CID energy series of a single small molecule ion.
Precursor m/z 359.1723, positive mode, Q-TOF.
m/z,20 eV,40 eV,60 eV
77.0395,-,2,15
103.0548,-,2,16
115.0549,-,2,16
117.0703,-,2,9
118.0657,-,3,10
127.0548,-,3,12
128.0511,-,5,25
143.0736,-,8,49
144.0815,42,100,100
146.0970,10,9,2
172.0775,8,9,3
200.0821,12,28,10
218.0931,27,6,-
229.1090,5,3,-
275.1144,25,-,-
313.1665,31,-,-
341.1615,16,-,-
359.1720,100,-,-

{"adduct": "[M+H]+", "fragments": "341.1615 C18H21N4O3+; 313.1665 C17H21N4O2+; 275.1144 C13H15N4O3+; 218.0931 C11H12N3O2+; 200.0821 C11H10N3O+; 118.0657 C8H8N+; 77.0395 C6H5+", "formula": "C18H22N4O4", "smiles": "Cc1c(CC(=O)N(CC(=O)O)C2CCOCC2)nnn1-c1ccccc1", "name": "2-[2-(5-methyl-1-phenyl-1H-1,2,3-triazol-4-yl)-N-(oxan-4-yl)acetamido]acetic acid"}
